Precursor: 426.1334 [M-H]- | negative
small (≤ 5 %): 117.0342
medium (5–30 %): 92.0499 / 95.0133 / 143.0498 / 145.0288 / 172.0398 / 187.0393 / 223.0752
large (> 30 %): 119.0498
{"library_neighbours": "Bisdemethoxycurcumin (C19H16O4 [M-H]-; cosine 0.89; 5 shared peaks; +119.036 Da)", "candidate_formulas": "C20H30NO3PS2 (+0.5 ppm), C20H26ClNO7 (+2.1 ppm), C24H23F2NO2S (-2.5 ppm), C26H21NO5 (-3.0 ppm), C11H22F5N7O3S (-4.3 ppm); 93 CHNOPSFCl formulas within 5 ppm", "formula": "C26H21NO5", "fragments": "187.0393 C11H7O3-; 143.0498 C10H7O-; 119.0498 C8H7O-", "smiles": "O=C(C=Cc1ccc(O)cc1)C(C(=O)C=Cc1ccc(O)cc1)C(=O)Nc1ccccc1", "name": "CMC2.24", "instrument": "Orbitrap ID-X", "collision_energy": "60% (normalized)"}
